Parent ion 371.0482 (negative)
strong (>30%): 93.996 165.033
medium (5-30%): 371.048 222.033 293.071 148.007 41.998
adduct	[M-H]-
formula	C13H16N4O5S2
precursor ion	C13H15N4O5S2-
diagnostic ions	41.998 = cyanate
smiles	CS(=O)(=O)NC(=O)CCNC(=O)CCc1nc(-c2ccsc2)no1
instrument	Orbitrap ID-X
collision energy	NCE 30
